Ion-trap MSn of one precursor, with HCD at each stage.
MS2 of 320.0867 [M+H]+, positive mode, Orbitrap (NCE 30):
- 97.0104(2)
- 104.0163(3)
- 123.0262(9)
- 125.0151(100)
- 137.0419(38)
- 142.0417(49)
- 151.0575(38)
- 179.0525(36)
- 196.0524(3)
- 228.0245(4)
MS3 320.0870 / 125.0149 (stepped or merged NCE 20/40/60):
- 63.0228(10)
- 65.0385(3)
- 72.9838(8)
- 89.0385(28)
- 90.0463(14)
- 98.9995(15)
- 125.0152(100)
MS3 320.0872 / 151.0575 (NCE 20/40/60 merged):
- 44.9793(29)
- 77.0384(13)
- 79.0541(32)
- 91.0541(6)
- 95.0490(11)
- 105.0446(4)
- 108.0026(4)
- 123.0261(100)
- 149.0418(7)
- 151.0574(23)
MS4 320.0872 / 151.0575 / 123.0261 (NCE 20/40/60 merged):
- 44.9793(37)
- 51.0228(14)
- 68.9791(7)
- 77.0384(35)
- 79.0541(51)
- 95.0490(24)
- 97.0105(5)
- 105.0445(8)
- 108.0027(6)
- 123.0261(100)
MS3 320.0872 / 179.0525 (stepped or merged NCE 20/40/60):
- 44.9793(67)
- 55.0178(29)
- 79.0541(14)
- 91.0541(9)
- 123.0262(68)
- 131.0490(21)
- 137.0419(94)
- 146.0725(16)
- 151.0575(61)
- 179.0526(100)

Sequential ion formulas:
C17H19ClNOS+, minus C10H13NOS gives C7H6Cl+
C17H19ClNOS+, minus C8H8ClNO gives C9H11S+, minus C2H4 gives C7H7S+
C17H19ClNOS+, minus C7H8ClN gives C10H11OS+
Q: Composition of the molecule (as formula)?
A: C17H18ClNOS
Q: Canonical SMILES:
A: Cc1ccc(SCCC(=O)NCc2ccccc2Cl)cc1
Q: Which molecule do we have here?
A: N-(2-chlorobenzyl)-3-[(4-methylphenyl)sulfanyl]propanamide
